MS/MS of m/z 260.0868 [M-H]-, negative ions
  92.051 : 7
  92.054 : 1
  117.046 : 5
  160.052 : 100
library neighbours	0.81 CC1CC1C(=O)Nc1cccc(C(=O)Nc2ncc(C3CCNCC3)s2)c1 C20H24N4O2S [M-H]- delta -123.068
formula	C13H15N3OS
smiles	CCc1nc(NC(=O)c2ccc(C)nc2)sc1C
instrument	Bruker timsTOF Pro 2
collision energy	40 eV
ccs	165.2
